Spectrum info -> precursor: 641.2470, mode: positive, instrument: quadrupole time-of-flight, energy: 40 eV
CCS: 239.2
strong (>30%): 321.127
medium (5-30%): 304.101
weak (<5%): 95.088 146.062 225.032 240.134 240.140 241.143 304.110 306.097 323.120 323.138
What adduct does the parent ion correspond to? [2M+H]+. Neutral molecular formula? C16H20N2O3S. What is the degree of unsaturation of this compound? 8. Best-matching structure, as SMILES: NS(=O)(=O)c1ccc2c(c1)N(C(=O)CC1=CCCCC1)CC2.
